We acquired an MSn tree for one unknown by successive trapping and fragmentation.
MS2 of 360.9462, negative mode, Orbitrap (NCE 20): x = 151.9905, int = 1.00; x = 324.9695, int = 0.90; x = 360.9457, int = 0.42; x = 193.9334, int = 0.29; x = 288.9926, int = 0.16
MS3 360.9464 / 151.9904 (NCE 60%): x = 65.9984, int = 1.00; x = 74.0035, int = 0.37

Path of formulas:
C14H9Cl4N2O-, minus C7H6Cl3N gives C7H3ClNO-
Which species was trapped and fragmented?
[M-H]-
So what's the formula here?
C14H10Cl4N2O
Deduced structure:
CC(=NNc1c(Cl)cc(Cl)cc1Cl)c1cc(Cl)ccc1O
Identify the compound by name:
Mitochondrial Fusion Promoter M1
